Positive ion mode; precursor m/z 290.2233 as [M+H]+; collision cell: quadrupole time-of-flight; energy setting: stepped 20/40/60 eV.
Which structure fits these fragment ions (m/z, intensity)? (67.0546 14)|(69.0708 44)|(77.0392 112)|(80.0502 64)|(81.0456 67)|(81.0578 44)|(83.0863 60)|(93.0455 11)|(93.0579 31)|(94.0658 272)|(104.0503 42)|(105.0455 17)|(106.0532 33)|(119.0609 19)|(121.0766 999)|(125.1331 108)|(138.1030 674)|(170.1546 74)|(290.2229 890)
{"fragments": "138.1030 C7H12N3+, 121.0766 C7H9N2+, 94.0658 C6H8N+", "formula": "C17H27N3O", "smiles": "C1(NC(=O)C2CCC(C(C)C)CC2)CCc2[nH]ncc2C1"}
